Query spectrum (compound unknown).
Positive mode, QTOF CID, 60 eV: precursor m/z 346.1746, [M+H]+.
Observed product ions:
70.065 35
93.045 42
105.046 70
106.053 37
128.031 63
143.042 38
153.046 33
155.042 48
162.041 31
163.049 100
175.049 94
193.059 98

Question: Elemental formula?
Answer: C16H22F3N3O2
Question: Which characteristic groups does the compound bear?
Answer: amide, alcohol, pyrazole, trifluoromethyl
Question: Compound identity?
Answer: N-cyclopentyl-N-cyclopropyl-2-[4-(2-hydroxyethyl)-3-(trifluoromethyl)-1H-pyrazol-1-yl]acetamide
Question: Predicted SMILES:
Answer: N(C(=O)Cn1cc(CCO)c(C(F)(F)F)n1)(C1CCCC1)C1CC1
